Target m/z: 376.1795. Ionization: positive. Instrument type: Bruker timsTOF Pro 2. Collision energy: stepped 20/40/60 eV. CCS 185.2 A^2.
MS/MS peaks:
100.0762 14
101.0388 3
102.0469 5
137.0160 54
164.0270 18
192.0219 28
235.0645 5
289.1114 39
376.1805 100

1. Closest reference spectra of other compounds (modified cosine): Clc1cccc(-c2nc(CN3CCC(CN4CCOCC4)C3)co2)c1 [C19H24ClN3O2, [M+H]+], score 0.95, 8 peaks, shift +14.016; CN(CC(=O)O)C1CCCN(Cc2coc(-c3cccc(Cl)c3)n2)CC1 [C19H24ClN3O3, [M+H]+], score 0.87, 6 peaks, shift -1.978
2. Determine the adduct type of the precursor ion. [M+H]+
3. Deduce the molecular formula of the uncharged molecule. C20H26ClN3O2
4. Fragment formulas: 289.1114 C16H18ClN2O+, 192.0219 C10H7ClNO+, 164.0270 C9H7ClN+
5. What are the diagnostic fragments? 100.0762 = methylene-morpholinium
6. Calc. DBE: 9
7. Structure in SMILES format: Clc1cccc(-c2nc(CN3CCCC(CN4CCOCC4)C3)co2)c1
